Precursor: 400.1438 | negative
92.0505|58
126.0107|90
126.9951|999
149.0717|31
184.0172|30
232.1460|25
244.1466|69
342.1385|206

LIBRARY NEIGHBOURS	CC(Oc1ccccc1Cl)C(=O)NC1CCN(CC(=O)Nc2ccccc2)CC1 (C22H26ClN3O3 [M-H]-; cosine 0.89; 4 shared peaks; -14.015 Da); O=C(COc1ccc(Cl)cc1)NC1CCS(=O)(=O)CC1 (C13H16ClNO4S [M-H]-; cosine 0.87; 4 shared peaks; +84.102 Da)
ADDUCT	[M-H]-
NEUTRAL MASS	401.1506
CANDIDATE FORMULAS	C21H24ClN3O3 (+1.1 ppm), C22H19N5O3 (+5.7 ppm), C17H28N3O4PS (-6.8 ppm), C18H26Cl2FN5 (-9.6 ppm); 118 CHNOPSFCl formulas within 10 ppm
FORMULA	C21H24ClN3O3
RDBE	11
GROUPS	amide, tertiary amine, benzene ring, piperidine, aryl chloride
SMILES	O=C(CN1CCC(NC(=O)COc2ccc(Cl)cc2)CC1)Nc1ccccc1
INSTRUMENT	Bruker timsTOF Pro 2
COLLISION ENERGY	40 eV
CCS	211.1
